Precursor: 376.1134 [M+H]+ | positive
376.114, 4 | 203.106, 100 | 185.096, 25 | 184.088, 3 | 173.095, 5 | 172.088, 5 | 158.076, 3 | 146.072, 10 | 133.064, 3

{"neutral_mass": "375.1053", "formula": "C18H18FN3O3S", "precursor_ion": "C18H19FN3O3S+", "rdbe": "11", "smiles": "Cc1cccc(S(=O)(=O)Nc2ccc3[nH]c(C4CCCO4)nc3c2)c1F", "instrument": "Bruker timsTOF Pro 2", "collision_energy": "40 eV", "ccs": "191.8"}
